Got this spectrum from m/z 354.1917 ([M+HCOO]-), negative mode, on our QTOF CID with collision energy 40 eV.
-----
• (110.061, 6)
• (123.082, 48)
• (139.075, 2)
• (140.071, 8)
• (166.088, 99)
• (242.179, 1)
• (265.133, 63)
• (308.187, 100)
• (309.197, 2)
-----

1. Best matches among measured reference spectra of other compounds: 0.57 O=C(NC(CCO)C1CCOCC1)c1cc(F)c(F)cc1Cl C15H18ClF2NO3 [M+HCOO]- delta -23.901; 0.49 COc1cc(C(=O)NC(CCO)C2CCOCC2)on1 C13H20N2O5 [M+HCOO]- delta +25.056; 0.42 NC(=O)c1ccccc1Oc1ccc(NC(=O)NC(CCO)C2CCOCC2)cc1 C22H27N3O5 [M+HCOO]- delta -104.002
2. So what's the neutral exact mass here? 309.1940
3. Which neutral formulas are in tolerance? C12H28ClN5O2 (+1.1 ppm), C17H27NO4 (-1.7 ppm), C11H28N5O3P (+1.7 ppm); 15 CHNOPSFCl formulas within 10 ppm
4. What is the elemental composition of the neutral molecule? C17H27NO4
5. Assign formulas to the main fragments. 308.187 C17H26NO4-, 265.133 C14H19NO4-, 166.088 C9H12NO2-, 140.071 C7H10NO2-, 123.082 C8H11O-
6. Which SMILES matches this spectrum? Cc1oc(C(C)C)cc1C(=O)NC(CCO)C1CCOCC1
